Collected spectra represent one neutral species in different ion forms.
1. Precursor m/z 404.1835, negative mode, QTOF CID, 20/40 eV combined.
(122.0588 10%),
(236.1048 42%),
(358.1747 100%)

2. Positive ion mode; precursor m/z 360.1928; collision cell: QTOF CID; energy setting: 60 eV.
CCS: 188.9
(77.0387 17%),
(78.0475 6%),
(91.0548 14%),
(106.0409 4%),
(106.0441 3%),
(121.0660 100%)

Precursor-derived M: 359.1853 from 404.1835 as [M+HCOO]-, 359.1855 from 360.1928 as [M+H]+.
Assigned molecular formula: C19H25N3O4. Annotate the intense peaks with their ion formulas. from the [M+HCOO]- precursor, 358.1747 C19H24N3O4-; 236.1048 C11H14N3O3-. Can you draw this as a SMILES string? COc1ccc(COCC(=O)NC2CC(Cn3cccn3)CC2O)cc1.
